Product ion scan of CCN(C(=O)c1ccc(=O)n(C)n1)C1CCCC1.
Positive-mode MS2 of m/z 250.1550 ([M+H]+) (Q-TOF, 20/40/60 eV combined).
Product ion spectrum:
94.006 | 37; 95.013 | 75; 109.029 | 72; 109.040 | 93 "C5H5N2O+"; 137.035 | 1000 "C6H5N2O2+"; 164.083 | 48 "C8H10N3O+"; 182.093 | 798 "C8H12N3O2+"; 250.156 | 94 "C13H20N3O2+"
